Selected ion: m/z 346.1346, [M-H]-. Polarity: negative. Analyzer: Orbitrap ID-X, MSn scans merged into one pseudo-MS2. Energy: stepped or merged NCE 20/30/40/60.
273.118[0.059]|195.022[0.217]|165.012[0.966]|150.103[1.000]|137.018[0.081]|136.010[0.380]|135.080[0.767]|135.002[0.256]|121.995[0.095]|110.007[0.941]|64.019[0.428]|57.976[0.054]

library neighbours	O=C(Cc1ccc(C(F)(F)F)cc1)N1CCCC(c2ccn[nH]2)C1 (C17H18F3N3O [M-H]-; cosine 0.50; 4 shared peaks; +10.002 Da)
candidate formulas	C14H15F2N9 (+0.1 ppm), C16H21N5O2S (+0.8 ppm), C14H28Cl2FNO3 (-3.3 ppm), C10H24Cl2FN7O (+4.4 ppm); 31 CHNOPSFCl formulas within 5 ppm
formula	C16H21N5O2S
smiles	Cc1ccc(NC(=O)NCc2nc3c(s2)COCC3)c(N(C)C)n1
